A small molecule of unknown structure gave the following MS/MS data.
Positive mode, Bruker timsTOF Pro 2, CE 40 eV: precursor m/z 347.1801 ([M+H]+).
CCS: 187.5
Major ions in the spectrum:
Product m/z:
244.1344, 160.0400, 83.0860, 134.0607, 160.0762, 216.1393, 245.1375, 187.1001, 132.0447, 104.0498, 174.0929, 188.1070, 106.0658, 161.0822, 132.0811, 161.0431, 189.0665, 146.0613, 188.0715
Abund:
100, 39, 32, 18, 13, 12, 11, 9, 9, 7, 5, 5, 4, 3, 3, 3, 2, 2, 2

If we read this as [M+H]+, the neutral should be 347.1801 - 1.0073 = 346.1728 Da.
Accurate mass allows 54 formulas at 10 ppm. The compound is C19H26N2O2S (+3.8 ppm, 8 rings plus double bonds).
Going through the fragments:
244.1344 C15H18NO2+, loss of C4H9NS
160.0762 C10H10NO+, loss of C9H17NOS
160.0400 C9H6NO2+, loss of C10H21NS
134.0607 C8H8NO+, loss of C11H19NOS
83.0860 C6H11+, loss of C13H16N2O2S
Product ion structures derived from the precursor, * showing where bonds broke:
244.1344 *C(=O)c1cccc(NC(=O)C(C)(C=C)CC)c1C
160.0400 *C(=O)Nc1cccc(C(*)=O)c1C
83.0860 *C(C)(C=C)CC
Taken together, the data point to C=CC(C)(CC)C(=O)Nc1cccc(C(=O)N2CCSCC2)c1C (C19H26N2O2S).
